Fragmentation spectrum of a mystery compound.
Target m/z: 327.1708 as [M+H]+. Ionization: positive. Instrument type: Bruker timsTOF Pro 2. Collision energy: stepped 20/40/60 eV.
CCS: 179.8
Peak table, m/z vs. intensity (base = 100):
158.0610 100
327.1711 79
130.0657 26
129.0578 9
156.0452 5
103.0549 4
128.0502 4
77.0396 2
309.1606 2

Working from [M+H]+: M = 327.1708 - 1.0073 = 326.1635 Da.
Taking C19H22N2O3 from the 39 candidates at 10 ppm (+1.5 ppm error, RDBE 10).
Observed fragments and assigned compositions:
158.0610 C10H8NO+, loss of C9H15NO2
156.0452 C10H6NO+, loss of C9H17NO2
130.0657 C9H8N+, loss of C10H15NO3
129.0578 C9H7N+, loss of C10H16NO3
128.0502 C9H6N+, loss of C10H17NO3
103.0549 C8H7+, loss of C11H16N2O3
Bond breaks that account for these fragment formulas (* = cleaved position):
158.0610 *C(=O)c1cccc2ncccc12
156.0452 *C(=O)c1cccc2ncccc12
130.0657 *c1cccc2ncccc12
129.0578 *c1cccc2ncccc12
Compound: O=C(c1cccc2ncccc12)N1CCC(O)C2(CCOCC2)C1; Formula: C19H22N2O3
Why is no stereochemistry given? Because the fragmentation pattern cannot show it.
